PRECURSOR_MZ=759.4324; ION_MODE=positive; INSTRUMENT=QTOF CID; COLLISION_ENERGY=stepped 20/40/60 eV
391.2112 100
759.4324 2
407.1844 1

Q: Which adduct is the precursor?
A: [2M+Na]+
Q: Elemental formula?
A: C21H28N4O2
